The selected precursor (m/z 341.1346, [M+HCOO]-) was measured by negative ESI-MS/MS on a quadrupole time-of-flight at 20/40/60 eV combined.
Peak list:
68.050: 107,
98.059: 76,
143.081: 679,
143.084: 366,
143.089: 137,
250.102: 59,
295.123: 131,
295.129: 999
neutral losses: CH2O2 (formic acid from the adduct) to 295.129
formula: C12H19F3N2O3
smiles: CC(C)(CC(=O)N1CCCC(O)(C(N)=O)C1)C(F)(F)F
